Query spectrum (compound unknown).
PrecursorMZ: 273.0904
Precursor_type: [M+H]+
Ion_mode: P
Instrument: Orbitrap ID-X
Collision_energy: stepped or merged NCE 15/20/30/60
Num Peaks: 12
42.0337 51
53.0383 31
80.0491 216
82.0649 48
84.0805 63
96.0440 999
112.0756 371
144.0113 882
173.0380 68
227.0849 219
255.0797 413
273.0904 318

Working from [M+H]+: M = 273.0904 - 1.0073 = 272.0831 Da.
Formula: C11H16N2O4S, +0.2 ppm, RDBE 5 (one of 18 candidates at 5 ppm).
Fragment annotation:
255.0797 C11H15N2O3S+, loss of water (H2O)
227.0849 C10H15N2O2S+, loss of formic acid (or H2O + CO) (CH2O2)
144.0113 C5H6NO2S+, loss of C6H11NO2
112.0756 C6H10NO+, loss of C5H7NO3S
96.0440 C5H6NO+, loss of C6H11NO3S
Fragments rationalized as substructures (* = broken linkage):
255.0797 *C(=O)C1CCN(S(=O)(=O)c2ccn(C)c2)CC1
227.0849 *C1CCN(S(=O)(=O)c2ccn(C)c2)CC1
144.0113 *S(=O)(=O)c1ccn(C)c1
112.0756 *C(=O)C1CCN(*)CC1
Structure: Cn1ccc(S(=O)(=O)N2CCC(C(=O)O)CC2)c1 (C11H16N2O4S).
